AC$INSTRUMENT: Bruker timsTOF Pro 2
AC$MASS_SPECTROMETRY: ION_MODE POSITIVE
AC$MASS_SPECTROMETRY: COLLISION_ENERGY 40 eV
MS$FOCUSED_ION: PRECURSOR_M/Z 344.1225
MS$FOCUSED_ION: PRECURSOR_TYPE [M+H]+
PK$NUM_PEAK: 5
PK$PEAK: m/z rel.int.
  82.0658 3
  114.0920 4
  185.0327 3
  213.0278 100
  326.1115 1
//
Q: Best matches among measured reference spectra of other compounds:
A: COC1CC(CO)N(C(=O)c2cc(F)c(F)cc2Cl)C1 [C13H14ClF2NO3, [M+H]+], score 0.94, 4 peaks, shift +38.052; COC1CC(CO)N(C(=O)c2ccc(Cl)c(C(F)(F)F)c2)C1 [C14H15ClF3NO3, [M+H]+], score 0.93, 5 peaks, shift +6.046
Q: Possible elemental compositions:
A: C15H16F3N3O3 (+2.5 ppm), C9H18F5N3O5 (-4.2 ppm), C23H15F2N (-5.9 ppm), C13H16ClF2N7 (+8.3 ppm); 71 CHNOPSFCl formulas within 10 ppm
Q: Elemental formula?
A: C15H16F3N3O3
Q: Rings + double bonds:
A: 8
Q: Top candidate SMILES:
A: COC1CC(CO)N(C(=O)c2nc(C(F)(F)F)n3ccccc23)C1
